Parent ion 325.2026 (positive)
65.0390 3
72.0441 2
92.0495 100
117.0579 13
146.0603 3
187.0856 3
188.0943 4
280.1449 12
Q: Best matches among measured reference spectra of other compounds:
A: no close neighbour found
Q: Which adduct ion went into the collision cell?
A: [M+H]+
Q: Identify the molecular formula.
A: C19H24N4O
Q: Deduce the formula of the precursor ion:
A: C19H25N4O+
Q: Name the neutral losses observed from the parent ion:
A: C2H7N (dimethylamine or ethylamine) to 280.1449
Q: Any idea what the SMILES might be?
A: CN(C)CCN(Cc1cccnc1)C(=O)C1CC1c1cccnc1
Q: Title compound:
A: N-[2-(dimethylamino)ethyl]-2-(pyridin-3-yl)-N-[(pyridin-3-yl)methyl]cyclopropane-1-carboxamide
Q: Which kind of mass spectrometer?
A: Bruker timsTOF Pro 2
Q: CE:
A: 40 eV
Q: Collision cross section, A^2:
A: 182.4
